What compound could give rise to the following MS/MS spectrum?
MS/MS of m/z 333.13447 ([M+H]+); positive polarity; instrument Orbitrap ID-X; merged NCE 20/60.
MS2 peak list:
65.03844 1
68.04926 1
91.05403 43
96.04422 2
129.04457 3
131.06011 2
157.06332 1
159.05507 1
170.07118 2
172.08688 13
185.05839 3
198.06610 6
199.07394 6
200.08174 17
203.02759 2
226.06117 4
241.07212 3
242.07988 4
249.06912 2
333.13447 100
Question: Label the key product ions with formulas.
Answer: 200.08174 C11H10N3O+; 199.07394 C11H9N3O+; 198.06610 C11H8N3O+; 172.08688 C10H10N3+; 91.05403 C7H7+
Question: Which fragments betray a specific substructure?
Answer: 91.05403 = benzyl/tropylium
Question: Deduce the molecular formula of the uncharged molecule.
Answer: C19H16N4O2
Question: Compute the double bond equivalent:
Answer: 14
Question: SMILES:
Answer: Cn1c(C(=O)NCc2ccccc2)cc2c(=O)n3ccccc3nc21
